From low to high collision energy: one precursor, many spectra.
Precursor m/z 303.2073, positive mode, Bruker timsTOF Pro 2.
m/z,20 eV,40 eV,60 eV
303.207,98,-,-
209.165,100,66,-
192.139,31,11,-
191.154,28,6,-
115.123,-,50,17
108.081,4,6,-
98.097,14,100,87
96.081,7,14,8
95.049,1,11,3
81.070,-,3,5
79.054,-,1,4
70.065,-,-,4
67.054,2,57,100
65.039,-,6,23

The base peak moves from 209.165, C12H21N2O+, at the lowest energy to 67.054, C5H7+, at the highest.
1. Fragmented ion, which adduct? [M+H]+
2. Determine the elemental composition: C18H26N2O2
3. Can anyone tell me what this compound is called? N-{[(3S)-1-(cyclopent-3-ene-1-carbonyl)piperidin-3-yl]methyl}cyclopent-3-ene-1-carboxamide
4. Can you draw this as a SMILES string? C1(CNC(=O)C2CC=CC2)CCCN(C(=O)C2CC=CC2)C1
